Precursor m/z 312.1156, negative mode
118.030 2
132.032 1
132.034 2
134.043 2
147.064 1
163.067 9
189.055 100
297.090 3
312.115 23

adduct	[M-H]-
formula	C17H16FN3O2
smiles	c1cc(OC)ccc1-c1nnc(NCc2ccc(F)c(C)c2)o1
instrument	Bruker timsTOF Pro 2
collision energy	stepped 20/40/60 eV
ccs	183.1
